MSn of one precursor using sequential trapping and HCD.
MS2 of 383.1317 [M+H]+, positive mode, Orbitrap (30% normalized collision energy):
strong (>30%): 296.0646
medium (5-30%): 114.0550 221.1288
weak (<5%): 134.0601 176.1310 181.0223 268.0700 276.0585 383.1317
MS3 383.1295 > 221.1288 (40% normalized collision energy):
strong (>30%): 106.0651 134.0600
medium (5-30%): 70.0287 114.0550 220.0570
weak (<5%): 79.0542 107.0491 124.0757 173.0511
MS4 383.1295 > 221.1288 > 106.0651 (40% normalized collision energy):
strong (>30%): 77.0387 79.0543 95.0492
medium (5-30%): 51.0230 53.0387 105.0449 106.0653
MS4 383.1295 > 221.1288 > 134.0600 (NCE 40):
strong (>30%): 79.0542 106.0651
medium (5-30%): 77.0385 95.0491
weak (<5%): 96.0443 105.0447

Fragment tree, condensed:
C17H18F3N4O3+ -(C5HF3N2O)-> C12H17N2O2+ -(C5H9NO2)-> C7H8N+
C17H18F3N4O3+ -(C5HF3N2O)-> C12H17N2O2+ -(C4H9NO)-> C8H8NO+
Q: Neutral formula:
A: C17H17F3N4O3
Q: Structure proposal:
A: c1c(C(=O)Nc2cccc(C(=O)N3CCOCC3)c2C)n[nH]c1C(F)(F)F
